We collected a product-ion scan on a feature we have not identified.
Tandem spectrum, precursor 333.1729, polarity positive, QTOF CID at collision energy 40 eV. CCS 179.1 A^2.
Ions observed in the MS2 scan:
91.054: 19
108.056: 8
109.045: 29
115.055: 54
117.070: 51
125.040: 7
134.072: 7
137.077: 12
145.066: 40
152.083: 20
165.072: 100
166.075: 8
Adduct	[M+H]+
Neutral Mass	332.1649
Precursor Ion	C17H22FN4O2+
Fragments	165.072 C10H10FO+; 117.070 C9H9+; 115.055 C9H7+
Formula	C17H21FN4O2
Smiles	Fc1c(CNCC2CCC(c3ncn[nH]3)O2)cccc1OC1CC1
